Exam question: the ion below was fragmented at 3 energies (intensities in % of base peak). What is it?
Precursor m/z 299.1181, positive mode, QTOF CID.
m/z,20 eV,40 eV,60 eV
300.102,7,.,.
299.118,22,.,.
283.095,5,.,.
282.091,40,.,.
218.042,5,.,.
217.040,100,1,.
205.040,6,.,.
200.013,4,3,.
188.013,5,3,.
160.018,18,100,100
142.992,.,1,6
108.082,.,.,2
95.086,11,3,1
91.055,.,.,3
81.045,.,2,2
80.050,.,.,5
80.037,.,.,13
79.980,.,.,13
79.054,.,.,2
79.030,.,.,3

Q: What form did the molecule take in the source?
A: [M+H]+
Q: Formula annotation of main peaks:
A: 282.091 C12H16N3O3S+, 217.040 C6H9N4O3S+, 95.086 C7H11+, 80.037 C4H4N2+, 79.980 H2NO2S+
Q: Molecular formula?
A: C12H18N4O3S
Q: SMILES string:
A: CC1(C)C2CN(C(=O)Cn3cc(S(N)(=O)=O)cn3)CC21
Q: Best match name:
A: 1-(2-{6,6-dimethyl-3-azabicyclo[3.1.0]hexan-3-yl}-2-oxoethyl)-1H-pyrazole-4-sulfonamide
